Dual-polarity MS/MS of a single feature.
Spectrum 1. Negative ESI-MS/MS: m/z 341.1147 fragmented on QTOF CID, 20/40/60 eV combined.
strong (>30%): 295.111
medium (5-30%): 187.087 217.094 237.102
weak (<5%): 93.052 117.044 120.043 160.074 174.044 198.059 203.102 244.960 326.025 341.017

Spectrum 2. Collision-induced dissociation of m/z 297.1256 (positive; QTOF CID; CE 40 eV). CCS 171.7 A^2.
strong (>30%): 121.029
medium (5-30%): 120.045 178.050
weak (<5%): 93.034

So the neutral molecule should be 296.1165 from 341.1147 as [M+HCOO]-, 296.1183 from 297.1256 as [M+H]+.
What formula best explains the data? C14H17FN2O4
Identify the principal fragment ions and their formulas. from the [M+HCOO]- precursor, 295.111 C14H16FN2O4-; 187.087 C11H11N2O-
Can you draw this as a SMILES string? NC(=O)COc1ccc(C(=O)N2CC(F)CC2CO)cc1
Can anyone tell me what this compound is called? 2-{4-[(2S,4S)-4-fluoro-2-(hydroxymethyl)pyrrolidine-1-carbonyl]phenoxy}acetamide
